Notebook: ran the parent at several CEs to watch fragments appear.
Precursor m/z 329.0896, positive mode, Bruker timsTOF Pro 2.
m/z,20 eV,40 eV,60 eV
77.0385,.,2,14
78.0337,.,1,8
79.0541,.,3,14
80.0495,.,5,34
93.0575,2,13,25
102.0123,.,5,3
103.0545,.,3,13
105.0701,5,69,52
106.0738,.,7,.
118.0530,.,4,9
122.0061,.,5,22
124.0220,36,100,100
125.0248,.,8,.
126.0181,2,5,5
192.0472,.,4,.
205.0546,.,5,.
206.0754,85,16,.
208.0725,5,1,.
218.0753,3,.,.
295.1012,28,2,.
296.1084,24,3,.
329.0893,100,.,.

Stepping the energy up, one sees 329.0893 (C16H17N4S2+) lose its lead to 124.0220 (C6H6NS+).
Fragmented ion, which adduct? [M+H]+
Which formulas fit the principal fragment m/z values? 206.0754 C10H12N3S+, 124.0220 C6H6NS+, 122.0061 C6H4NS+, 105.0701 C8H9+, 103.0545 C8H7+, 93.0575 C6H7N+, 80.0495 C5H6N+, 79.0541 C6H7+
Identify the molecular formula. C16H16N4S2
Proposed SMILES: c1ccc(CCNc2nnc(SCc3ccccn3)s2)cc1
Library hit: N-(2-phenylethyl)-5-{[(pyridin-2-yl)methyl]sulfanyl}-1,3,4-thiadiazol-2-amine
